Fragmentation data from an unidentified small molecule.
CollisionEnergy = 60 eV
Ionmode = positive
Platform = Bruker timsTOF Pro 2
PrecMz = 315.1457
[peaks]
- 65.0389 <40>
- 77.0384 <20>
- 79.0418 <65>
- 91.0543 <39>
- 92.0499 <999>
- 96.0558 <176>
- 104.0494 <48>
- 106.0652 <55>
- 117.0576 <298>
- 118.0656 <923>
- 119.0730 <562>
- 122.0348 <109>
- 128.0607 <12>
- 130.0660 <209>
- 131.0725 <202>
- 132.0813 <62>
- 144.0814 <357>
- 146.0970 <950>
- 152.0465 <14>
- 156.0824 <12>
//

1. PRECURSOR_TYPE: [M+H]+
2. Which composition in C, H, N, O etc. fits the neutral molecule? C16H18N4O3
3. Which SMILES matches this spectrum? O=C(O)Cn1ccc(NC(=O)C2(c3cccnc3)CCCC2)n1
